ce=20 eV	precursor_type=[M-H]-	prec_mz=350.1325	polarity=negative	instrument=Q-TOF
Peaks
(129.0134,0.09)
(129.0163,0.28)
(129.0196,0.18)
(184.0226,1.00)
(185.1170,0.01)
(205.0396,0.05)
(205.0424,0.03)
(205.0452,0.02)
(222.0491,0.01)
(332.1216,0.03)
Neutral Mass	351.1394
Precursor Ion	C17H18F2N3O3-
Fragments	332.1216 C17H16F2N3O2-, 129.0163 C6H3F2O-
Formula	C17H19F2N3O3
Smiles	n1c(CC(=O)NC2CCCCC2)noc1COc1cc(F)cc(F)c1
